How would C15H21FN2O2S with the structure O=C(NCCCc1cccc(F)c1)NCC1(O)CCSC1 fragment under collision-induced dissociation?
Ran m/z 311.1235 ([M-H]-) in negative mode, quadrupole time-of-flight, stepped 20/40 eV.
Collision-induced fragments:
```
	104.018 ... 485 = C3H6NOS-
	110.025 ... 352 = C5H4NO2-
	110.028 ... 337
	132.048 ... 1000 = C5H10NOS-
	158.024 ... 89
	158.028 ... 567 = C6H8NO2S-
	158.032 ... 316
	178.066 ... 159
	249.102 ... 166 = C13H14FN2O2-
	263.120 ... 213 = C14H16FN2O2-
	293.109 ... 204 = C15H18FN2OS-
	311.122 ... 612 = C15H20FN2O2S-
```
CCS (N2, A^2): 175.6
